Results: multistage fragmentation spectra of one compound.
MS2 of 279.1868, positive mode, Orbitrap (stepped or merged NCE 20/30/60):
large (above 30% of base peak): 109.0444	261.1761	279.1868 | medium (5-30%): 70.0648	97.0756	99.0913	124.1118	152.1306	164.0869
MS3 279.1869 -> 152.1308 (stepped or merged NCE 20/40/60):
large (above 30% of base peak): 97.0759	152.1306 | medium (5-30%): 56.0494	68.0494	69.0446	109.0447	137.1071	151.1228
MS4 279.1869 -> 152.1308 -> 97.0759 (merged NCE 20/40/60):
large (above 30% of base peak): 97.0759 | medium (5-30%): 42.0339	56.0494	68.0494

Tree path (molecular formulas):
C16H24FN2O+ -(C7H8FO)-> C9H16N2+ -(C4H7)-> C5H9N2+
Q: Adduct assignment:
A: [M+H]+
Q: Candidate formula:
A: C16H23FN2O
Q: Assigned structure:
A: OC(CN1CCN(Cc2ccccc2F)CC1)C1CC1
